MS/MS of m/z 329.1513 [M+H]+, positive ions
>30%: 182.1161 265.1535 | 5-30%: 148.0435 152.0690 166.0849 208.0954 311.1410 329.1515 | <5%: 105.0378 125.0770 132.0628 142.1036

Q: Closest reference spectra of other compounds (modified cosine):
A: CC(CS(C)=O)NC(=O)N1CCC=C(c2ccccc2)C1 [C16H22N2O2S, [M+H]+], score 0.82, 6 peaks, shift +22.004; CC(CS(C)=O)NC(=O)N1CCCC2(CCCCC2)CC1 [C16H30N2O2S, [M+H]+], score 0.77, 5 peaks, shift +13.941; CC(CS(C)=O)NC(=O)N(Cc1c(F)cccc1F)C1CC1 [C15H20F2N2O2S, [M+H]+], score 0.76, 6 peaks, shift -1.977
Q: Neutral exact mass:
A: 328.1432
Q: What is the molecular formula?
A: C13H23F3N2O2S
Q: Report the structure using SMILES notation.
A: C(C(C)NC(=O)N1CCC(C(F)(F)F)C(C)(C)C1)S(C)=O
Q: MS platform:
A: Bruker timsTOF Pro 2
Q: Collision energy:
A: 20/40/60 eV combined
Q: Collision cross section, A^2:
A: 170.4
